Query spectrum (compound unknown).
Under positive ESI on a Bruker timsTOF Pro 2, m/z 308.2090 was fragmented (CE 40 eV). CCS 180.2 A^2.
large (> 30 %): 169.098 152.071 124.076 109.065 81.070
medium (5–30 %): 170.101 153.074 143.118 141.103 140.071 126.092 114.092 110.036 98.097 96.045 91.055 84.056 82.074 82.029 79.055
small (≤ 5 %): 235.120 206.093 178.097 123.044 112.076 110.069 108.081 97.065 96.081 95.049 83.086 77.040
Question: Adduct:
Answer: [M+H]+
Question: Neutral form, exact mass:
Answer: 307.2008
Question: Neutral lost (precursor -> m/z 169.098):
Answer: C7H13N3
Question: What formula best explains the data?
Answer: C15H25N5O2
Question: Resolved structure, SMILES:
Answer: CC1CCC(C(N)=O)CN1C(=O)Nc1cnn(C(C)(C)C)c1
